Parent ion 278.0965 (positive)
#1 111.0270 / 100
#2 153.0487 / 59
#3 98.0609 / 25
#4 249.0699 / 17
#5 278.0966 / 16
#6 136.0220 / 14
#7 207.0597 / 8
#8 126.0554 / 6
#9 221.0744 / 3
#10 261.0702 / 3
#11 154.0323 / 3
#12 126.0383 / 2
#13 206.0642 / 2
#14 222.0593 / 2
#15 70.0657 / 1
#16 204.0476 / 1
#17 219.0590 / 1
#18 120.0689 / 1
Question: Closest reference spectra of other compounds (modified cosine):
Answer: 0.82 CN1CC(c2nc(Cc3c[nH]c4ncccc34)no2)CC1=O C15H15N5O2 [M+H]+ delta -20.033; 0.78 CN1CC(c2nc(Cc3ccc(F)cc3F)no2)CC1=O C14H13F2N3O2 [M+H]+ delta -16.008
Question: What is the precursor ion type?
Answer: [M+H]+
Question: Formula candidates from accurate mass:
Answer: C13H15N3O2S (+2.6 ppm), C18H12FNO (-3.9 ppm), C8H15F4N3OS (+7.3 ppm), C10H19N3O2S2 (-9.5 ppm); 31 CHNOPSFCl formulas within 10 ppm
Question: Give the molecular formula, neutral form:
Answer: C13H15N3O2S
Question: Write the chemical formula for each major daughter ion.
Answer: 249.0699 C12H13N2O2S+; 221.0744 C11H13N2OS+; 207.0597 C10H11N2OS+; 153.0487 C7H9N2S+; 111.0270 C6H7S+; 98.0609 C5H8NO+
Question: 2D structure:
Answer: Cc1ccc(Cc2noc(C3CCC(=O)NC3)n2)s1
Question: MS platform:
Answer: Bruker timsTOF Pro 2
Question: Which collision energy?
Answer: 20 eV
Question: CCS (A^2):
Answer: 160.2
